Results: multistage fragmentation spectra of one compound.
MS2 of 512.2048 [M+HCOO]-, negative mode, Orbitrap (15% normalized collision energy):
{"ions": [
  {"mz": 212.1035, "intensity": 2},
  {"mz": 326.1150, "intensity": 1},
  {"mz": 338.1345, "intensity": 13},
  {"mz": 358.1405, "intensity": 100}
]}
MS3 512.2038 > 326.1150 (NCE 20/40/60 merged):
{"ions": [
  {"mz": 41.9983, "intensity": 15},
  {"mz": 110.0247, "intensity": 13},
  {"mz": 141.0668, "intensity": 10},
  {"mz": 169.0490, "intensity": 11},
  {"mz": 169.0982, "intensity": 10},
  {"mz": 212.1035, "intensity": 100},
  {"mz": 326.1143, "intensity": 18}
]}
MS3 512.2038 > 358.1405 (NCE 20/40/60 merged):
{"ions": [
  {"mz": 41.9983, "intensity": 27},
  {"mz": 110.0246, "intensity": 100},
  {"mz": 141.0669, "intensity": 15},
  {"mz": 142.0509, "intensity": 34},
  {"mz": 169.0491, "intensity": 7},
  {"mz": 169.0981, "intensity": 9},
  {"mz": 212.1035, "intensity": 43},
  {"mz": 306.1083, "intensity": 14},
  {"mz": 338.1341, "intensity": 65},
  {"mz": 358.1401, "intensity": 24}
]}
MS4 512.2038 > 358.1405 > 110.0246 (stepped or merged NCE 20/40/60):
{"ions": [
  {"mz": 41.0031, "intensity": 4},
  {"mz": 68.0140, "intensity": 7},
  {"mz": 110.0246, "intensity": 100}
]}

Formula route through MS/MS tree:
C23H31FN3O9- -(C6H15FO5)-> C17H16N3O4-
C23H31FN3O9- -(C5H11FO4)-> C18H20N3O5- -(C13H16N2O3)-> C5H4NO2-
Which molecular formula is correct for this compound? C22H30FN3O7. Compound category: Hybrid peptides. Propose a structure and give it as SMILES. COC(=O)CC(NC(=O)C(C)NC(=O)C(NC(=O)OCc1ccccc1)C(C)C)C(=O)CF.
